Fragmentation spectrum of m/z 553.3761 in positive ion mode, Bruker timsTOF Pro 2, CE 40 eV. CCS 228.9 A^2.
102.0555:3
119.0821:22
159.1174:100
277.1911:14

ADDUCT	[2M+H]+
FORMULA	C16H24N2O2
RDBE	6
SMILES	COC(CN)C(=O)NC(C)c1ccc2c(c1)CCCC2
